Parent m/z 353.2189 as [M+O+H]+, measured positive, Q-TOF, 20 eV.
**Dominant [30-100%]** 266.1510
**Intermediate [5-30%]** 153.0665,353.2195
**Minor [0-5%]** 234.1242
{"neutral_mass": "336.2161", "formula": "C17H28N4O3", "precursor_ion": "C17H29N4O4+", "smiles": "COC1CC(CN2CCCC2)N(Cc2cn(C)c(=O)n(C)c2=O)C1"}
